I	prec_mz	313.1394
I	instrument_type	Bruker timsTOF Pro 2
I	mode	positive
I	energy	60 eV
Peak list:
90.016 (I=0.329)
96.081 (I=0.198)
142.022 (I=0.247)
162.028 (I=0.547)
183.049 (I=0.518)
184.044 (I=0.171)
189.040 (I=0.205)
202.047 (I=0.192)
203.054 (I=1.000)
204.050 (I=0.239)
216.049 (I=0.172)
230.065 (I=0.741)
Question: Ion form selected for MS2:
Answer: [M+H]+
Question: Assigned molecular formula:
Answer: C13H15F3N6
Question: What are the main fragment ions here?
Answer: 230.065 C8H7F3N5+; 216.049 C7H5F3N5+; 204.050 C6H5F3N5+; 189.040 C6H4F3N4+; 96.081 C6H10N+
Question: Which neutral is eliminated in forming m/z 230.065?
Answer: C5H9N
Question: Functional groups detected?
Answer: tertiary amine, piperazine, pyrrolidine, pyrimidine, trifluoromethyl
Question: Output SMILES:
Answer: c12ncnn1c(N1CCN3CCCC3C1)cc(C(F)(F)F)n2
